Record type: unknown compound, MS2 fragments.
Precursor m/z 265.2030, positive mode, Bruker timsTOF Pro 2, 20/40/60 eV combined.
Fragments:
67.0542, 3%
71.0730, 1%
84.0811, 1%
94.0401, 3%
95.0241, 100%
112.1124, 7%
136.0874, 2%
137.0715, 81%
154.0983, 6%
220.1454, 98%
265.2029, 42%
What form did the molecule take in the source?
[M+H]+
Anyone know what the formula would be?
C14H24N4O
Record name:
N-[(1R,2R)-2-(dimethylamino)cyclopentyl]-1-(propan-2-yl)-1H-pyrazole-3-carboxamide
In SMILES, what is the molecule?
CC(C)n1ccc(C(=O)NC2CCCC2N(C)C)n1
